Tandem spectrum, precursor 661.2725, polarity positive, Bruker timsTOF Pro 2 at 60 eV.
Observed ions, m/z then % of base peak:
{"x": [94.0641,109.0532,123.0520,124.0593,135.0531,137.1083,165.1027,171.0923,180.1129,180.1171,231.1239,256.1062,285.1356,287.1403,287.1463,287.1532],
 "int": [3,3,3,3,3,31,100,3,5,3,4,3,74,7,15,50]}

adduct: [2M+H]+
formula: C16H18N4O4
smiles: CCc1n[nH]c(=O)c(CNC(=O)c2cc(C(=O)O)ccn2)c1CC
